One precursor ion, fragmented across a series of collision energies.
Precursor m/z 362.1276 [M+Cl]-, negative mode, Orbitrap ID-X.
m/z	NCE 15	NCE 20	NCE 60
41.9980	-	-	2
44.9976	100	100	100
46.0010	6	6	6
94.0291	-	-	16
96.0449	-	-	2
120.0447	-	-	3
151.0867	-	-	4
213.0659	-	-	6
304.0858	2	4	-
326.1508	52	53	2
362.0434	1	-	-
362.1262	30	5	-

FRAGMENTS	326.1508 C18H20N3O3-, 94.0291 C5H4NO-
FORMULA	C18H21N3O3
SMILES	O=C(Nc1ccccc1)c1ccc(=O)n(CCN2CCOCC2)c1
NAME	1-[2-(MORPHOLIN-4-YL)ETHYL]-6-OXO-N-PHENYL-1,6-DIHYDROPYRIDINE-3-CARBOXAMIDE
